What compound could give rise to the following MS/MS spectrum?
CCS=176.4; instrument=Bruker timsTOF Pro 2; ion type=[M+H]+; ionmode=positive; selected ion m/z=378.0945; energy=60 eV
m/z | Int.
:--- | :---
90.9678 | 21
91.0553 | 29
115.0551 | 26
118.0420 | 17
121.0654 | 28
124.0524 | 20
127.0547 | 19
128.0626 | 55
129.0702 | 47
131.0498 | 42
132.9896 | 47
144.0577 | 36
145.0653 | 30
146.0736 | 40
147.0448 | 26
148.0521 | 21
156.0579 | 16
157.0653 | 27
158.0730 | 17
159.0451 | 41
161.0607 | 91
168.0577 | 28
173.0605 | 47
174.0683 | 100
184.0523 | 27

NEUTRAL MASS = 377.0868
FORMULA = C17H19N3O3S2
RDBE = 10
SMILES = COc1ccc2c(c1)C1(CCO2)CC1C(=O)NCc1nnc(SC)s1
